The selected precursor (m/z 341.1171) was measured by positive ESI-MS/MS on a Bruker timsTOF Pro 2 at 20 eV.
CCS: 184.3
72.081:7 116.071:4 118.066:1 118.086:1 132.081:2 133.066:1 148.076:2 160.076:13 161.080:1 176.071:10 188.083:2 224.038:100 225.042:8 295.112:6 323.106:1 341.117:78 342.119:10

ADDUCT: [M+H]+
NEUTRAL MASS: 340.1093
FORMULA: C15H20N2O5S
NEUTRAL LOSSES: CH2O2 (formic acid (or H2O + CO)) to 295.112
SMILES: C(=O)(O)CN(CCC)S(=O)(=O)c1ccc2c(c1)CCCC(=O)N2
